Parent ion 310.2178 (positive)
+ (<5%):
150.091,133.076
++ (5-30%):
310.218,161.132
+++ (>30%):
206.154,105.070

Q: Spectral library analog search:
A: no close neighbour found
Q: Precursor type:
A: [M+H]+
Q: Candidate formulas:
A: C13H29ClFN5 (+3.1 ppm), C15H29F2NO3 (-3.3 ppm), C21H27NO (+4.1 ppm); 5 CHNOPSFCl formulas within 5 ppm
Q: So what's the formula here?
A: C21H27NO
Q: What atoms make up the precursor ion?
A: C21H28NO+
Q: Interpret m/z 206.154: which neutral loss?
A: C8H8
Q: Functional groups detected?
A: amide; benzene ring
Q: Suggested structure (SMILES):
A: CC(C)Cc1ccc(C(C)C(=O)NC(C)c2ccccc2)cc1
Q: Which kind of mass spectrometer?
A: Orbitrap ID-X
Q: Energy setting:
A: 20% (normalized)
